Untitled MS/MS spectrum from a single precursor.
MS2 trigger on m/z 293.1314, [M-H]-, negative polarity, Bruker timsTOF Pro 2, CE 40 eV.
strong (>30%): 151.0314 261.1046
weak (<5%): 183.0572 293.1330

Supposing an [M-H]- ion, M works out to 293.1314 + 1.0073 = 294.1387 Da.
Accurate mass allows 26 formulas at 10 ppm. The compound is C15H19FN2O3 (+2.4 ppm, 7 rings plus double bonds).
Main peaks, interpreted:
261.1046 C14H14FN2O2-, loss of methanol (CH4O)
183.0572 C8H8FN2O2-, loss of C7H10O
151.0314 C7H4FN2O-, loss of C8H14O2
Proposed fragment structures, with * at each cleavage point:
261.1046 *C(=O)Nc1cc(NC(=O)C2CCCCC2)ccc1F
183.0572 *Nc1ccc(F)c(NC(=O)OC)c1
Structure: COC(=O)Nc1cc(NC(=O)C2CCCCC2)ccc1F (C15H19FN2O3).
